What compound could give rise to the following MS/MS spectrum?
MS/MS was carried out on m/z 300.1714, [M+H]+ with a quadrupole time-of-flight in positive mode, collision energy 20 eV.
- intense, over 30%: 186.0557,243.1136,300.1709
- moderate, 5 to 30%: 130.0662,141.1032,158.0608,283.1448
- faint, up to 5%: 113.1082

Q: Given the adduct [M+H]+, what is the neutral mass? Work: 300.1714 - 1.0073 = 299.1641 Da.
Tolerance 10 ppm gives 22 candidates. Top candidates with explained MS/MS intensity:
C8H23FN7O2P +2.1 ppm, 100%
C17H21N3O2 +2.5 ppm, 100%
C12H22ClN7 +5.4 ppm, 97%
Tied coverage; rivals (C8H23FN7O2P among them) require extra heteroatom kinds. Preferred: C17H21N3O2, +2.5 ppm, RDBE 9.
Given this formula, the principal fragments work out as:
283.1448 C17H19N2O2+, loss of ammonia (H3N)
243.1136 C14H15N2O2+, loss of C3H7N
186.0557 C11H8NO2+, loss of C6H14N2
158.0608 C10H8NO+, loss of C7H14N2O
141.1032 C7H13N2O+, loss of C10H9NO
130.0662 C9H8N+, loss of C8H14N2O2
Which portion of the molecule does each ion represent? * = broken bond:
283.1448 *C(C)CN(CC(*)C)C(=O)c1oc(-c2ccccc2)nc1C
186.0557 *C(=O)c1oc(-c2ccccc2)nc1C
158.0608 *c1oc(-c2ccccc2)nc1C
141.1032 *C(=O)N1CC(C)NC(C)C1
Compound: 3,5-dimethyl-1-(4-methyl-2-phenyl-1,3-oxazole-5-carbonyl)piperazine. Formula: C17H21N3O2. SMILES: Cc1nc(-c2ccccc2)oc1C(=O)N1CC(C)NC(C)C1.
